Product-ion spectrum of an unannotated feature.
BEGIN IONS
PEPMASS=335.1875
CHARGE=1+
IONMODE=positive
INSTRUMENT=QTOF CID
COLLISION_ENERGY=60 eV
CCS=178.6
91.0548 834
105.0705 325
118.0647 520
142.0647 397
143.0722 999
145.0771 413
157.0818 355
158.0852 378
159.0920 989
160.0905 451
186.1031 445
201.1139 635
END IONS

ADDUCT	[M+H]+
FORMULA	C20H22N4O
SMILES	Cc1cc(C)n(-c2ccc(CNC(=O)CCc3ccccc3)cn2)n1
NAME	N-{[6-(3,5-dimethyl-1H-pyrazol-1-yl)pyridin-3-yl]methyl}-3-phenylpropanamide
